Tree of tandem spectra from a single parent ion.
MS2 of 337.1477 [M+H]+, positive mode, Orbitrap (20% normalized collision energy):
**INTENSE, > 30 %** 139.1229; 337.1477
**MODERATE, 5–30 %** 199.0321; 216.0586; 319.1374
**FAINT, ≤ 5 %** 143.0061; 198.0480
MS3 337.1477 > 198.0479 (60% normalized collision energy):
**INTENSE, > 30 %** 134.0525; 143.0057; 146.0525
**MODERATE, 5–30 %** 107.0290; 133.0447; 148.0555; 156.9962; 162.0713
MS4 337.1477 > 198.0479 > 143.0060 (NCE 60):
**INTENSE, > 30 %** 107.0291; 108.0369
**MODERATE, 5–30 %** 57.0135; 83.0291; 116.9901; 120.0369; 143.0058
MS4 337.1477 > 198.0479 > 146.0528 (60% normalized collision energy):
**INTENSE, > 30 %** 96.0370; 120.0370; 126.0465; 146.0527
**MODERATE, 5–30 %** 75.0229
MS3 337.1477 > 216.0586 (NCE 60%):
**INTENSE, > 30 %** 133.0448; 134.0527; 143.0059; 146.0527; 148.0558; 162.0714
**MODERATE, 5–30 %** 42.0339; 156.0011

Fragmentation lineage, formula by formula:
C18H23ClFN2O+ -(C8H13NO)-> C10H10ClFN+ -(C3H5N)-> C7H5ClF+
C18H23ClFN2O+ -(C8H13NO)-> C10H10ClFN+ -(ClH3N)-> C10H7F+
C18H23ClFN2O+ -(C8H11N)-> C10H12ClFNO+
Assigned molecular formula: C18H22ClFN2O. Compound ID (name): rac-4-{[(2R,3S)-2-(4-chloro-3-fluorophenyl)oxolan-3-yl]amino}-1-methylcyclohexane-1-carbonitrile. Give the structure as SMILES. Clc1ccc(C2OCCC2NC2CCC(C)(C#N)CC2)cc1F.
